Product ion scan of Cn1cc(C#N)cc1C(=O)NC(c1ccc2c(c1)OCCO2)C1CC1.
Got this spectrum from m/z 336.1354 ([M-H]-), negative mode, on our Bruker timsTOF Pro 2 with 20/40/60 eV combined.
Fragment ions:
peakList <- data.frame(MZ = c(121.030, 105.046, 104.038, 103.029),
  relInt = c(8, 100, 15, 25),
  label = c("C7H5O2-", "C6H5N2-", "C6H4N2-", "C6H3N2-"))
CCS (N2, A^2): 189.3
